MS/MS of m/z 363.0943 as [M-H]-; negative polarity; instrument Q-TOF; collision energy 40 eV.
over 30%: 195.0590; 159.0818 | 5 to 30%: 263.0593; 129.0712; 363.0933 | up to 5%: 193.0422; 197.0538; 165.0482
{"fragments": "195.0590 C11H12ClO-; 193.0422 C11H10ClO-; 159.0818 C11H11O-; 129.0712 C10H9-", "formula": "C18H21ClN2O2S", "groups": "amide, benzene ring, thiazole, aryl chloride", "smiles": "CC(C)c1cnc(NC(=O)C2(c3ccc(Cl)cc3)CCOCC2)s1", "name": "4-(4-chlorophenyl)-N-[5-(propan-2-yl)-1,3-thiazol-2-yl]oxane-4-carboxamide"}
